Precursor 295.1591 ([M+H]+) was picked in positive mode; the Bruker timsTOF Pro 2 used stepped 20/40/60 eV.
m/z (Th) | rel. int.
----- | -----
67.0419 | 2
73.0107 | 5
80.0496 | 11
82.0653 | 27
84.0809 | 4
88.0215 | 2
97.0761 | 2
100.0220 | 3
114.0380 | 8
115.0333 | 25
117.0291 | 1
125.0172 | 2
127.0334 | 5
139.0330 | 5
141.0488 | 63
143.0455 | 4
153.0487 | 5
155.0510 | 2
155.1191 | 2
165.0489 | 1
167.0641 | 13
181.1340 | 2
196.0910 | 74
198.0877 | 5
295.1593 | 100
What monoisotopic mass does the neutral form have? 294.1514
Parent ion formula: C14H23N4OS+
Major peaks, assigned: 196.0910 C9H14N3S+; 167.0641 C8H11N2S+; 153.0487 C7H9N2S+; 141.0488 C6H9N2S+; 127.0334 C5H7N2S+; 115.0333 C4H7N2S+; 82.0653 C5H8N+; 80.0496 C5H6N+
The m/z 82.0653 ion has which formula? C5H8N+
Precursor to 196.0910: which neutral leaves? C5H9NO
Assigned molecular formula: C14H22N4OS
Equivalents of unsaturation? 6
Functional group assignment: amide, tertiary amine, aniline nitrogen, piperazine, pyrrolidine, thiazole
SMILES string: Cc1csc(N2CCN(CC(=O)N3CCCC3)CC2)n1
